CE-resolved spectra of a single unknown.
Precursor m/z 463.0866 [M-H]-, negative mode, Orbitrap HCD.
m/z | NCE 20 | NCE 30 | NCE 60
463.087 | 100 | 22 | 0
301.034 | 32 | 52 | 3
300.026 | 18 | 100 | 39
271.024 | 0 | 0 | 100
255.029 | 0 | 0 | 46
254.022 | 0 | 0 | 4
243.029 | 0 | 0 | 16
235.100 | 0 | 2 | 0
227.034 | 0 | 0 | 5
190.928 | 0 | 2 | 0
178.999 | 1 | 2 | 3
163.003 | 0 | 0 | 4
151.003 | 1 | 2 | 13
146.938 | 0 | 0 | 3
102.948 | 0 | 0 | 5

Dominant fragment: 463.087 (C21H19O12-) at low energy, 271.024 (C14H7O6-) at high energy.
1. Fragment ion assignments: 301.034 C15H9O7-; 300.026 C15H8O7-; 271.024 C14H7O6-; 255.029 C14H7O5-; 151.003 C7H3O4-
2. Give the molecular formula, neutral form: C21H20O12
3. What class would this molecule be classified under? Flavonoids / Flavonoid glycosides
4. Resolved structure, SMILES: O=c1c(OC2OC(CO)C(O)C(O)C2O)c(-c2ccc(O)c(O)c2)oc2cc(O)cc(O)c12
5. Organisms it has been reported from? Hypericum perforatum, Malus pumila, Malus domestica, Crataegus monogyna, among others
